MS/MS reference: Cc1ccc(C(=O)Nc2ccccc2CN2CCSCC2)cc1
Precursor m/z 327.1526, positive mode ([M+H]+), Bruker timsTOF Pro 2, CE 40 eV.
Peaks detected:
91.0553 : 7 (C7H7+), 104.0518 : 2 (C4H10NS+), 119.0501 : 47 (C8H7O+), 132.0454 : 100 (C8H6NO+), 209.0852 : 2, 224.1078 : 10 (C15H14NO+)
CCS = 179.3
